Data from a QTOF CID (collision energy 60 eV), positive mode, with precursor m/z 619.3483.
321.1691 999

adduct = [2M+Na]+
formula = C17H22N4O
fragments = 321.1691 C17H22N4NaO+
rdbe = 9
